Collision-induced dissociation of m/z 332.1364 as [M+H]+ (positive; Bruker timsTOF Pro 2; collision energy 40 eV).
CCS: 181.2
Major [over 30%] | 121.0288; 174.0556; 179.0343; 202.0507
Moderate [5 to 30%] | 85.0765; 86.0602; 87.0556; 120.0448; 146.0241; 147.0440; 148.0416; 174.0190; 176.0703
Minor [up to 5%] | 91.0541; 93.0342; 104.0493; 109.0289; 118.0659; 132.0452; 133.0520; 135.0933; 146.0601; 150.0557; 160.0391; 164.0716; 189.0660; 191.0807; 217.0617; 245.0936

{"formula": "C15H17N5O4", "smiles": "O1CCOc2ccc(-n3cc(C(=O)NCCNC(C)=O)nn3)cc21"}
